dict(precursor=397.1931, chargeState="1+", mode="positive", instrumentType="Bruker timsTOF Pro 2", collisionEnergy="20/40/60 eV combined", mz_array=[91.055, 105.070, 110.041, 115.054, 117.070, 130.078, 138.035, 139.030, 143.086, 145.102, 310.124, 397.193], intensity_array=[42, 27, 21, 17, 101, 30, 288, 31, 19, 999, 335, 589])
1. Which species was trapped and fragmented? [M+H]+
2. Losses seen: C4H9NO (morpholine) to 310.124
3. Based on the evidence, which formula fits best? C23H25FN2O3
4. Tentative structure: CC1(C(=O)Nc2ccc(C(=O)N3CCOCC3)c(F)c2)CCCc2ccccc21
